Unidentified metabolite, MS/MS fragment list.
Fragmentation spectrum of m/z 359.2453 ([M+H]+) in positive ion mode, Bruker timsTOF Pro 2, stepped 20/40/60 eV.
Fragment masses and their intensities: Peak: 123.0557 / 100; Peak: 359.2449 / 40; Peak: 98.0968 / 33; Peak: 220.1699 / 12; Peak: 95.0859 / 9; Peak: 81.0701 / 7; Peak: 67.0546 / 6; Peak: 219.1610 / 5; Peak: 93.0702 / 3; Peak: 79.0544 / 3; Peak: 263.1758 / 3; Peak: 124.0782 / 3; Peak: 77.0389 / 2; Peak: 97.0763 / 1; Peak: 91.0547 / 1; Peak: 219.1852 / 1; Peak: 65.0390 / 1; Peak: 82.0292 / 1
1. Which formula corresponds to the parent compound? C20H30N4O2
2. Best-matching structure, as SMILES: Cc1nn(C)cc1C(=O)NC1(C)CCCN(C(=O)C2(C3CCC3)CC2)C1
3. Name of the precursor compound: N-[1-(1-cyclobutylcyclopropanecarbonyl)-3-methylpiperidin-3-yl]-1,3-dimethyl-1H-pyrazole-4-carboxamide
